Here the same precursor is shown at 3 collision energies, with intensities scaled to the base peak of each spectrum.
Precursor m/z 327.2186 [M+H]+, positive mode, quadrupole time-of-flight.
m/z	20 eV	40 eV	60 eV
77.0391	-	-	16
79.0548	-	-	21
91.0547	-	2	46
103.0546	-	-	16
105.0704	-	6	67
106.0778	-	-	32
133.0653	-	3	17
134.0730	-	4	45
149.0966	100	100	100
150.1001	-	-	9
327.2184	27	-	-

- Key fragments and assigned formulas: 149.0966 C10H13O+; 134.0730 C7H8N3+; 133.0653 C9H9O+; 106.0778 C8H10+; 105.0704 C8H9+; 103.0546 C8H7+; 91.0547 C7H7+; 79.0548 C6H7+
- So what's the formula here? C19H26N4O
- Give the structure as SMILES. COc1c(C)cc(CNC2CCCN(c3cccnn3)C2)cc1C
